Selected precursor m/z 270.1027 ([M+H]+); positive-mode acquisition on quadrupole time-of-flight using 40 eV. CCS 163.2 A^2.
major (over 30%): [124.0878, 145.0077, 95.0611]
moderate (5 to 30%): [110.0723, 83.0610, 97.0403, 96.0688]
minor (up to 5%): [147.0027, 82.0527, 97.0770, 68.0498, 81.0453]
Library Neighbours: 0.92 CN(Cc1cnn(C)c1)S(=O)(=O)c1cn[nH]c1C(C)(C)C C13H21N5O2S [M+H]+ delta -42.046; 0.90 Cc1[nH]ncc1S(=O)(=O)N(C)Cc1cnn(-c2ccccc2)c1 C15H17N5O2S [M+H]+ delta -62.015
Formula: C10H15N5O2S
Fragments: 145.0077 C4H5N2O2S+; 124.0878 C6H10N3+; 110.0723 C5H8N3+; 95.0611 C5H7N2+; 83.0610 C4H7N2+
Groups: sulfonamide, pyrazole
Smiles: Cc1[nH]ncc1S(=O)(=O)N(C)Cc1cnn(C)c1
